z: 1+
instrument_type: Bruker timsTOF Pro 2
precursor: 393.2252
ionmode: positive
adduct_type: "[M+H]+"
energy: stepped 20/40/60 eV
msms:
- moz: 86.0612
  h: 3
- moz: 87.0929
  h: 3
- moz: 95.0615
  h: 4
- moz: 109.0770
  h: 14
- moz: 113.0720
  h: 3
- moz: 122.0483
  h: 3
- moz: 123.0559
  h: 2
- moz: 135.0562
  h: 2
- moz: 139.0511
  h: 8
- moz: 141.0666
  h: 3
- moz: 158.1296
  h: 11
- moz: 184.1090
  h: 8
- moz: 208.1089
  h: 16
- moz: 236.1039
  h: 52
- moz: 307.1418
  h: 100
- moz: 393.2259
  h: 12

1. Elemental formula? C18H28N6O4
2. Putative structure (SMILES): CCN1C(=O)COC(C(=O)N(C)CC(=O)N2CCNCC2)C1c1cnn(C)c1
